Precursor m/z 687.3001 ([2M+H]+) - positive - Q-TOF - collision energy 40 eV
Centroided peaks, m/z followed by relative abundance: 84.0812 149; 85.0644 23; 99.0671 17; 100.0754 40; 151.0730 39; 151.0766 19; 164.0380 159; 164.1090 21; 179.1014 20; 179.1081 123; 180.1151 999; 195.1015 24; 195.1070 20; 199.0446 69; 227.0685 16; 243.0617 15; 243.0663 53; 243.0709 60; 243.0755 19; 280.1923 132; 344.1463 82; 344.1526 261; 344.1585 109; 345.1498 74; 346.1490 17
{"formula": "C16H25NO5S", "name": "2,5-diethoxy-4-methyl-N-[(oxolan-2-yl)methyl]benzene-1-sulfonamide", "smiles": "CCOc1cc(S(=O)(=O)NCC2CCCO2)c(OCC)cc1C"}
